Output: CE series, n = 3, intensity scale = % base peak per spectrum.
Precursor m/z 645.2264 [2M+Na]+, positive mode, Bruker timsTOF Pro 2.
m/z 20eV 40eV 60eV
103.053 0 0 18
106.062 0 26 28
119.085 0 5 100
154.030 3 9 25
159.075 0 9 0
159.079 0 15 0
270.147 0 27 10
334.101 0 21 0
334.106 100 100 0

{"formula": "C15H21NO4S", "smiles": "CCc1ccc(CS(=O)(=O)N(CC(=O)O)C2CCC2)cc1"}
